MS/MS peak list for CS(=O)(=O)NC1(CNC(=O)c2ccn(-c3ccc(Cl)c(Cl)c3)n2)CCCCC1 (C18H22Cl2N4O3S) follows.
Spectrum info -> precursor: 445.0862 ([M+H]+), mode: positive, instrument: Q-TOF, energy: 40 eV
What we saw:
95.086 <9>
238.978 <100>
256.005 <6>
256.994 <2>
CCS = 205.5
